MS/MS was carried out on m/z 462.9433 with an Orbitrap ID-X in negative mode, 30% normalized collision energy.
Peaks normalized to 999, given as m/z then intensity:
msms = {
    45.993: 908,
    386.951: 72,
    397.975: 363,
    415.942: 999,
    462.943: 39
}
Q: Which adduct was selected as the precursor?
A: [M-H]-
Q: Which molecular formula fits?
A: C13H4Cl2F6N4O4
Q: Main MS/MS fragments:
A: 415.942 C13H2Cl2F6N3O2-, 397.975 C13H3ClF6N3O3-, 45.993 NO2-
Q: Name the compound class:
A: Trifluoromethylbenzenes
Q: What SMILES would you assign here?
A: O=[N+]([O-])c1cc(C(F)(F)F)c(Cl)c([N+](=O)[O-])c1Nc1ncc(C(F)(F)F)cc1Cl
Q: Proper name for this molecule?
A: Fluazinam
